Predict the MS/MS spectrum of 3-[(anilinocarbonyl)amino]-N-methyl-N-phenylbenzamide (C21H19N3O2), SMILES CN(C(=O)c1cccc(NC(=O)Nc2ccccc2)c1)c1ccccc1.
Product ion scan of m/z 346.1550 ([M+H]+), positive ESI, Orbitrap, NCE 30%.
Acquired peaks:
<mzs>94.065 134.060 146.024 239.082 253.097 346.155</mzs>
<intensities>643 96 202 372 1000 37</intensities>
